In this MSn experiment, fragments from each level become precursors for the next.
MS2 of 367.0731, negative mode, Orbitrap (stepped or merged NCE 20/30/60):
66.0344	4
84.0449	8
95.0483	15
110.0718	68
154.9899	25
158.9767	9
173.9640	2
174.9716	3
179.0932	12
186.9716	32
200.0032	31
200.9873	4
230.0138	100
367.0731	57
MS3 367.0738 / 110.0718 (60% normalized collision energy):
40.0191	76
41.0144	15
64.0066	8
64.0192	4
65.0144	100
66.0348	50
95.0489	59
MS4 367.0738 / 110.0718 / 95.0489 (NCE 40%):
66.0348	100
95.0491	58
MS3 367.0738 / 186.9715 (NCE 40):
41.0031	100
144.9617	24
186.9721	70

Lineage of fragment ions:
C16H17Cl2N4O2-, minus C11H9Cl2NO2 gives C5H8N3-, minus CH3 gives C4H5N3-
C16H17Cl2N4O2-, minus C8H12N4O gives C8H5Cl2O-
1. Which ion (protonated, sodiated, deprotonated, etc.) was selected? [M-H]-
2. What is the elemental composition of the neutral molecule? C16H18Cl2N4O2
3. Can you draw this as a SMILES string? Cc1cc(NC(=O)N2CCOC(c3ccc(Cl)c(Cl)c3)C2)n(C)n1
4. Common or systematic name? 2-(3,4-dichlorophenyl)-N-(1,3-dimethyl-1H-pyrazol-5-yl)morpholine-4-carboxamide
